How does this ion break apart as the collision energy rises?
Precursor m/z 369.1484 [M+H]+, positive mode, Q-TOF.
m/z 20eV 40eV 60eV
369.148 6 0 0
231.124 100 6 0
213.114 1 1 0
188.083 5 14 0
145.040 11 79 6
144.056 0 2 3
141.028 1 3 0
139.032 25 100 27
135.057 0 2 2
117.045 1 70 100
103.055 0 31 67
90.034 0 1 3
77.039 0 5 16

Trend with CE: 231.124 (C12H15N4O+) dominant early, 117.045 (C7H5N2+) dominant late.
FRAGMENTS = 231.124 C12H15N4O+; 188.083 C10H10N3O+; 145.040 C8H5N2O+; 139.032 C8H8Cl+; 117.045 C7H5N2+; 103.055 C8H7+; 77.039 C6H5+
FORMULA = C20H21ClN4O
NAME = 1-[1-(4-chlorophenyl)ethyl]-4-{1H-pyrrolo[2,3-b]pyridine-6-carbonyl}piperazine
SMILES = CC(c1ccc(Cl)cc1)N1CCN(C(=O)c2ccc3cc[nH]c3n2)CC1
